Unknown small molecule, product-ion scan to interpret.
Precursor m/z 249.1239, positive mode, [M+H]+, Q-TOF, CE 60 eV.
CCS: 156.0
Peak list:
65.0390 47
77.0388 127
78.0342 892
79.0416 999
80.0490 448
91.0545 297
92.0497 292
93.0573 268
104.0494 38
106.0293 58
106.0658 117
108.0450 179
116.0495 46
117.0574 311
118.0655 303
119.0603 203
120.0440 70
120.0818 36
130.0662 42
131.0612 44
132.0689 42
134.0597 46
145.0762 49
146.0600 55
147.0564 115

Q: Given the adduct [M+H]+, what is the neutral mass? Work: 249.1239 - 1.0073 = 248.1166 Da.
11 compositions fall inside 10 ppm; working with C13H16N2O3 (+2.1 ppm; RDBE 7).
Fragment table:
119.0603 C7H7N2+, loss of C6H10O3
118.0655 C8H8N+, loss of C5H9NO3
117.0574 C8H7N+, loss of C5H10NO3
108.0450 C6H6NO+, loss of C7H11NO2
93.0573 C6H7N+, loss of C7H10NO3
92.0497 C6H6N+, loss of C7H11NO3
80.0490 C5H6N+, loss of C8H11NO3
79.0416 C5H5N+, loss of C8H12NO3
78.0342 C5H4N+, loss of C8H13NO3
Fragmentation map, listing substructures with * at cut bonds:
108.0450 *C(=O)c1cccnc1
80.0490 *c1cccnc1
79.0416 *c1cccnc1
78.0342 *c1cccnc1
Confirmed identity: 3-[N-cyclopropyl-1-(pyridin-3-yl)formamido]-2-methylpropanoic acid, C13H16N2O3, c1ccncc1C(=O)N(CC(C)C(=O)O)C1CC1
